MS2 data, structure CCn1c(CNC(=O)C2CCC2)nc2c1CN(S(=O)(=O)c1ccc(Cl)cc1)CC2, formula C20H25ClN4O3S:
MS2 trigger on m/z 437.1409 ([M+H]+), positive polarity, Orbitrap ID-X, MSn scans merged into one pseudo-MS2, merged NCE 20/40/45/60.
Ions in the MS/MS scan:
m_z = { 52.0307, 77.0259, 79.0416, 80.0494, 93.0446, 94.0650, 104.0368, 119.0603, 123.0915, 132.0556, 133.0634, 134.0712, 135.0916, 146.0712, 160.0869, 161.0947, 162.1025, 326.0725, 338.0724, 437.1404 };
y = { 3, 4, 22, 3, 3, 4, 9, 3, 4, 10, 69, 5, 3, 21, 3, 39, 100, 5, 11, 48 };
